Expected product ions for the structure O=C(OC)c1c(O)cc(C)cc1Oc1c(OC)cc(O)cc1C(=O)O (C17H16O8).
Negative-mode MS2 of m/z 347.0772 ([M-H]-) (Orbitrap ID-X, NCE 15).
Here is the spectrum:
Mz 44.9981 Int 56 "CHO2-"
Mz 123.0088 Int 38 "C6H3O3-"
Mz 137.0245 Int 295 "C7H5O3-"
Mz 149.0244 Int 455 "C8H5O3-"
Mz 165.0192 Int 1000 "C8H5O4-"
Mz 181.0505 Int 267 "C9H9O4-"
Mz 271.0601 Int 242 "C15H11O5-"
Mz 315.0492 Int 101
